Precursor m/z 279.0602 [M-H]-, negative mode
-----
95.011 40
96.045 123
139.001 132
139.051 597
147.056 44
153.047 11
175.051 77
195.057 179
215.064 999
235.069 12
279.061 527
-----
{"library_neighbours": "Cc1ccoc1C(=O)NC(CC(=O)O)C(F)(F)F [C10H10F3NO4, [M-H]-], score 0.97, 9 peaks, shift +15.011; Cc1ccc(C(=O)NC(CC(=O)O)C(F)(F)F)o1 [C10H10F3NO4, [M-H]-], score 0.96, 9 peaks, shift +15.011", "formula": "C10H11F3N2O4", "smiles": "Cc1nc(C)c(C(=O)NC(CC(=O)O)C(F)(F)F)o1", "instrument": "Bruker timsTOF Pro 2", "collision_energy": "20/40/60 eV combined", "ccs": "158.3"}
